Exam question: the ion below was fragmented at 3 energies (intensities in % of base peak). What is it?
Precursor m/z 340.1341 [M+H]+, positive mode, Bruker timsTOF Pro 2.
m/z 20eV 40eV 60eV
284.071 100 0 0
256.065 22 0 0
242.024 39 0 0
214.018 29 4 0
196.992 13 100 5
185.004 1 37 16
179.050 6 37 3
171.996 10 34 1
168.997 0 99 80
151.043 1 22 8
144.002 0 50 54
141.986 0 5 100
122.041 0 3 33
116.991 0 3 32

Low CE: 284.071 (C11H12ClFN5O+) most intense. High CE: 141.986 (C6H2ClFN+) most intense.
1. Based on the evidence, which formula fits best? C15H19ClFN5O
2. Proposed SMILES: CC(C)N(C(=O)c1nnn(C(C)(C)C)n1)c1ccc(F)cc1Cl
